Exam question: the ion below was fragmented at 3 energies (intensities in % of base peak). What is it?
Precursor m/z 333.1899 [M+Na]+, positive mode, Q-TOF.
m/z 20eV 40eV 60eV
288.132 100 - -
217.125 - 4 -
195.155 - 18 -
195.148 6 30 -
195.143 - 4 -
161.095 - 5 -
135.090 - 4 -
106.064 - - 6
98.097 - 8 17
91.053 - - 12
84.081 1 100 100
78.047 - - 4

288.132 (C13H19N3NaO3+) dominates at low energy and 84.081 (C5H10N+) at high energy.
formula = C15H26N4O3
smiles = CCNC(=O)NC(=O)CN1CCCCC1C(=O)N1CCCC1
